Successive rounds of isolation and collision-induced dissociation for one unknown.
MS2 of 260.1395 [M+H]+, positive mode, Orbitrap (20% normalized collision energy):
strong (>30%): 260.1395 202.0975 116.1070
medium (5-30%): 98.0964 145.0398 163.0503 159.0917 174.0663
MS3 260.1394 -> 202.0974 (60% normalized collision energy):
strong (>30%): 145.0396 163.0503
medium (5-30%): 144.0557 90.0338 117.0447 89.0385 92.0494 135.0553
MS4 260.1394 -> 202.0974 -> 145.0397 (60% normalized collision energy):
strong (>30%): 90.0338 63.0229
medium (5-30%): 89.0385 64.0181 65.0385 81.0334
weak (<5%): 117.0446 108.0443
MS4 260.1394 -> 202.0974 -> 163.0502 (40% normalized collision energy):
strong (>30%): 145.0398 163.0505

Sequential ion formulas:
C14H18N3O2+ -(C3H6O)-> C11H12N3O+ -(C3H7N)-> C8H5N2O+
Formula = C14H17N3O2
Smiles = CC1CN(C(=O)c2n[nH]c3ccccc23)CCCO1
